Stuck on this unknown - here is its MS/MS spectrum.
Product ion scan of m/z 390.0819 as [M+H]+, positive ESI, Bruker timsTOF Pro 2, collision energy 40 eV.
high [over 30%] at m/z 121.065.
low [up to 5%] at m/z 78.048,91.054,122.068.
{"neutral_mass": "389.0739", "precursor_ion": "C18H21BrN3O2+", "fragments": "121.065 C8H9O+", "diagnostic_ions": "121.065 = methoxybenzyl", "formula": "C18H20BrN3O2", "groups": "amide, methoxy, tertiary amine, benzene ring, pyridine, aryl bromide", "smiles": "COc1ccc(CN(CC(=O)Nc2ccc(Br)cn2)C2CC2)cc1"}
